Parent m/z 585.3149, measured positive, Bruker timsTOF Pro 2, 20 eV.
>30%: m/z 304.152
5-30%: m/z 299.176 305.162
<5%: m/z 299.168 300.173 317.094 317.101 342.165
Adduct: [2M+Na]+
Formula: C15H23NO4
